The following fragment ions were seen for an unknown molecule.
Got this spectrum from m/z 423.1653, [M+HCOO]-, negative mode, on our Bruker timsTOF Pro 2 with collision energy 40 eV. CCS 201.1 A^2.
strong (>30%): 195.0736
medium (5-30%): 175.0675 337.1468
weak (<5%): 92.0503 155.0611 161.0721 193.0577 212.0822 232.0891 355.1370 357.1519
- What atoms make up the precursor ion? C20H22F3N4O3-
- Annotation, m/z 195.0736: C10H9F2N2-
- What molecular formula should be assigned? C19H21F3N4O
- Connectivity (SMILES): Cc1nc2c(c(C(F)(F)F)n1)CC(C(=O)NCCNc1ccccc1)CC2
- Any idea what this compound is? 2-methyl-N-[2-(phenylamino)ethyl]-4-(trifluoromethyl)-5,6,7,8-tetrahydroquinazoline-6-carboxamide
